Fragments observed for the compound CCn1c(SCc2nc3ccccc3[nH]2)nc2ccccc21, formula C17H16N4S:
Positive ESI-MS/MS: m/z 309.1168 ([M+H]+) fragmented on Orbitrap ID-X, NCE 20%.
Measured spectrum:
Abundant | 131.0603	309.1172	179.0639
Less abundant | 276.1378
Low abundance | 147.0918
